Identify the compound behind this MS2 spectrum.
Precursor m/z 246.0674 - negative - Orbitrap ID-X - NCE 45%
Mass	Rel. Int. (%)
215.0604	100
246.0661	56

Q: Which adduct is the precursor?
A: [M-H]-
Q: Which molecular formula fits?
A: C15H9N3O
Q: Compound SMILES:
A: O=Nc1c2[nH]c3ccccc3nc-2c2ccccc12
